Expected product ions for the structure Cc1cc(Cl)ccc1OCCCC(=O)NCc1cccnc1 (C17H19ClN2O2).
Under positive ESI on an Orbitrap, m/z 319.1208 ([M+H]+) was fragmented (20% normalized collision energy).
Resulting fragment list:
- above 30% of base peak: 177.1024 319.1212
- 5-30%: 92.0495 109.0760
- below 5%: 211.0524
